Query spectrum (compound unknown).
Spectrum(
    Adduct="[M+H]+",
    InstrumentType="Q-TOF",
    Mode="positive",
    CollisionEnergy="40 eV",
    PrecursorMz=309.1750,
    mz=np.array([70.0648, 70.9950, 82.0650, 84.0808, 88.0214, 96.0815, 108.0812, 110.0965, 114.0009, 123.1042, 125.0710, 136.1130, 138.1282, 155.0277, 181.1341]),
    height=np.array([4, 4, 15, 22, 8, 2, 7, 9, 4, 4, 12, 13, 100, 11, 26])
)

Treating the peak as [M+H]+ leaves a neutral of 309.1750 - 1.0073 = 308.1677 Da.
10 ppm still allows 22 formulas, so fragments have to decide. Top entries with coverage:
C12H25FN4O2S -1.6 ppm, 94%
C15H24N4OS +2.1 ppm, 94%
C13H29N2O2PS -3.3 ppm, 94%
C12H22F2N4O3 +5.6 ppm, 88%
C17H22F2N2O -7.5 ppm, 88%
Coverage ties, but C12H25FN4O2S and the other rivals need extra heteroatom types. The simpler C15H24N4OS is right (+2.1 ppm; RDBE 6).
Product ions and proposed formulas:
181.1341 C10H17N2O+, loss of C5H8N2S
155.0277 C6H7N2OS+, loss of C9H18N2
138.1282 C9H16N+, loss of C6H9N3OS
136.1130 C9H14N+, loss of C6H11N3OS
125.0710 C6H9N2O+, loss of C9H16N2S
110.0965 C7H12N+, loss of C8H13N3OS
108.0812 C7H10N+, loss of C8H15N3OS
84.0808 C5H10N+, loss of C10H15N3OS; tetrahydropyridinium (piperidine type)
82.0650 C5H8N+, loss of C10H17N3OS
Here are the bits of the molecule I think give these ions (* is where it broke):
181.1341 *C(=O)NC1CCN(CC(=C)C)CC1
155.0277 *C(=O)Nc1sc(C)nc1C
138.1282 *C1CCN(CC(=C)C)CC1
136.1130 *C1CCN(CC(=C)C)CC1
Taken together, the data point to 3-(2,4-dimethyl-1,3-thiazol-5-yl)-1-[1-(2-methylprop-2-en-1-yl)piperidin-4-yl]urea (C15H24N4OS; C=C(C)CN1CCC(NC(=O)Nc2sc(C)nc2C)CC1).
